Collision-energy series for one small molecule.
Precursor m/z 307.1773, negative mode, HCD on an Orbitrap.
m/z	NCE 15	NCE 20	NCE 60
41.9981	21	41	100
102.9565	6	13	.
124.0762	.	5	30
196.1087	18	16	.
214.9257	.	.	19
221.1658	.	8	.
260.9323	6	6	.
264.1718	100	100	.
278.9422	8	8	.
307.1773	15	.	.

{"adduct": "[M-H]-", "fragments": "196.1087 C9H14N3O2-, 124.0762 C7H10NO-, 41.9981 CNO-", "formula": "C15H24N4O3", "smiles": "CC(C)(C)n1cc(CNC(=O)NCC2CCC2)c(=O)[nH]c1=O"}
